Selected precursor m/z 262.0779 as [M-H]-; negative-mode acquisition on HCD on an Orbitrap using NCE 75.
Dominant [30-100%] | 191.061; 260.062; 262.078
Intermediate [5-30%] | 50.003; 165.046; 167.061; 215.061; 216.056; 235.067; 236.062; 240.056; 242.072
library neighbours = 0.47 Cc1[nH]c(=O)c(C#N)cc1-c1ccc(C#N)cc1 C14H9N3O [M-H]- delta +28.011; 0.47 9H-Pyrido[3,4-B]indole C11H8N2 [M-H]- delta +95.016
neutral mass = 263.0859
formula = C16H10FN3
precursor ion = C16H9FN3-
fragments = 242.072 C16H8N3-; 167.061 C11H7N2-; 165.046 C11H5N2-
neutral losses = FH (hydrogen fluoride) to 242.072
class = Indoles and derivatives / Pyridoindoles
smiles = Fc1ccc(-c2ccc3c(c2)[nH]c2ccncc23)cn1
